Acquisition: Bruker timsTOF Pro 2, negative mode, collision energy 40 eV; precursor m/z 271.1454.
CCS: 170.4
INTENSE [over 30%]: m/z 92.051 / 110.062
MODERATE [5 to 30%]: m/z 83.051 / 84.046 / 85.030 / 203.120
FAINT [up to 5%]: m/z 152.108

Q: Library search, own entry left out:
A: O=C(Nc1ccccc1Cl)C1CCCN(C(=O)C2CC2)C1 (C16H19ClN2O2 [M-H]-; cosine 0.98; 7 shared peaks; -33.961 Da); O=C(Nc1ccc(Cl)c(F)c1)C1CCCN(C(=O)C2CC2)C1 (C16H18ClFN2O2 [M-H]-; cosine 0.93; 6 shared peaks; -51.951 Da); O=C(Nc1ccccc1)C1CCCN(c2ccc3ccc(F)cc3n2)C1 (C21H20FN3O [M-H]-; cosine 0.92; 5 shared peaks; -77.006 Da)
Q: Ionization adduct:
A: [M-H]-
Q: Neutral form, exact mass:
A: 272.1525
Q: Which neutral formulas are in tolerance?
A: C16H20N2O2 (+0.7 ppm), C11H21ClN6 (+3.9 ppm), C11H20F4N2O (+5.5 ppm), C9H17FN8O (+6.4 ppm), C10H22F2N2O4 (-7.7 ppm); 14 CHNOPSFCl formulas within 10 ppm
Q: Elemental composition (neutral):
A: C16H20N2O2
Q: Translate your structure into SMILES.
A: O=C(Nc1ccccc1)C1CCN(C(=O)C2CC2)CC1
Q: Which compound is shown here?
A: 1-cyclopropanecarbonyl-N-phenylpiperidine-4-carboxamide
